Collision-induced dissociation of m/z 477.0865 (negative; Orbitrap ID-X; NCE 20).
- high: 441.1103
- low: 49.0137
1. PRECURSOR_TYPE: [M+Cl]-
2. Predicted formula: C20H21F3N2O4S
3. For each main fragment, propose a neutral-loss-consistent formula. 441.1103 C20H20F3N2O4S-
4. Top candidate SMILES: O=S(=O)(NCC1CC(=O)N(c2ccc(OCC)cc2)C1)c1ccccc1C(F)(F)F
